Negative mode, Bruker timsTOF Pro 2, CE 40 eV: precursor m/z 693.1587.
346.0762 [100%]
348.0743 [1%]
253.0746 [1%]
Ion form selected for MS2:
[2M-H]-
Formula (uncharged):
C17H17NO5S
